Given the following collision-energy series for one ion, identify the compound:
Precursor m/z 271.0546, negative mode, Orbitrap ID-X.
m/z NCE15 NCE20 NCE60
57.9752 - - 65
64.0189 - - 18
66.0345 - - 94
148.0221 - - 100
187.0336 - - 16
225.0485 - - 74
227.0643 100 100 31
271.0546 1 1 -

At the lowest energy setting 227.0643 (C13H11N2S-) is the base peak; at the highest, 148.0221 (C8H6NS-) is.
{"adduct": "[M-H]-", "fragments": "227.0643 C13H11N2S-; 225.0485 C13H9N2S-; 148.0221 C8H6NS-; 66.0345 C4H4N-; 64.0189 C4H2N-", "formula": "C14H12N2O2S", "smiles": "Cc1cc(C)c2c(-n3cccc3)c(C(=O)O)sc2n1"}
